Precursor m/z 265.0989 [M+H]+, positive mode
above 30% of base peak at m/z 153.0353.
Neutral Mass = 264.0910
Formula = C13H13FN2O3
Precursor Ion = C13H14FN2O3+
Fragments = 153.0353 C8H6FO2+
Smiles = COc1ccc(C(=O)NCc2cc(C)on2)cc1F
Instrument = Bruker timsTOF Pro 2
Collision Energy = 20 eV
Ccs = 155.9
